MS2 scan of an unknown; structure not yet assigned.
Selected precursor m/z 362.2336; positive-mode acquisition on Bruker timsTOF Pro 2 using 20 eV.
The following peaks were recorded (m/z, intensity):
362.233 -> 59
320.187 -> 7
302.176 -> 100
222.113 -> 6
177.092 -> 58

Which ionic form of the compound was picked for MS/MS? [M+H]+
Anyone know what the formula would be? C21H31NO4
Suggested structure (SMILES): c1cc(C(C)(C)C(=O)NC2CCC(OC(C)C)CC2)cc2c1OCCO2
